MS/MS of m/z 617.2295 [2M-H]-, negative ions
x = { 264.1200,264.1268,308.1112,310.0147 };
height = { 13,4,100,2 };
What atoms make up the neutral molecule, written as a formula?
C13H18F3NO4
Label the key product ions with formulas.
308.1112 C13H17F3NO4-
Instrument:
Bruker timsTOF Pro 2
CE:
20 eV
Collision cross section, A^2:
228.4
